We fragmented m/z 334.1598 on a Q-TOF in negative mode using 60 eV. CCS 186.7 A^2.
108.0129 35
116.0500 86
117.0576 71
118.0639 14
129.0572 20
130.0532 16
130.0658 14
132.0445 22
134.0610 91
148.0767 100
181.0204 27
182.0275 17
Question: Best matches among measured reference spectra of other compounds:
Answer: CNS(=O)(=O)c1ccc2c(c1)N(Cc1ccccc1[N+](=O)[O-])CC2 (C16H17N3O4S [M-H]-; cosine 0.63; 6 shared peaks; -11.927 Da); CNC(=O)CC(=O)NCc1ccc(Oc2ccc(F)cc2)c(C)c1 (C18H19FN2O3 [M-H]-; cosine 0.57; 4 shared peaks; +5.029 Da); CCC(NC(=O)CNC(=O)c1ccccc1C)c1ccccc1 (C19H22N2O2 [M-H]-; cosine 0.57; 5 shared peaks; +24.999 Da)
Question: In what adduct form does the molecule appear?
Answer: [M-H]-
Question: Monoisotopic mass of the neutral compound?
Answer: 335.1667
Question: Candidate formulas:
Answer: C17H25N3O2S (+1.0 ppm), C15H27FNO4P (+2.7 ppm), C12H23F2N7S (-9.8 ppm); 36 CHNOPSFCl formulas within 10 ppm
Question: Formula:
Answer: C17H25N3O2S
Question: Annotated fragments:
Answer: 117.0576 C8H7N-, 116.0500 C8H6N-, 108.0129 C2H6NO2S-
Question: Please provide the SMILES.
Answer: CCNS(=O)(=O)c1ccc2c(c1)N(CC(C)(C)CCC#N)CC2
